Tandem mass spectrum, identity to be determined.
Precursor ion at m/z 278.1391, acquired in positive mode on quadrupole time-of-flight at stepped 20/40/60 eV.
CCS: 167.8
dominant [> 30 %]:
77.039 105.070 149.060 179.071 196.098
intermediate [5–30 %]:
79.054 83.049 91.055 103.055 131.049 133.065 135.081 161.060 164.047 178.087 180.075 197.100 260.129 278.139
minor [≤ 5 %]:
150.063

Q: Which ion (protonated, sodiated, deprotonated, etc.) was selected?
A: [M+H]+
Q: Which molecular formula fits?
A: C15H19NO4
Q: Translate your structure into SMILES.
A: COc1cc(C(=O)O)ccc1CCNC(=O)C1CCC1
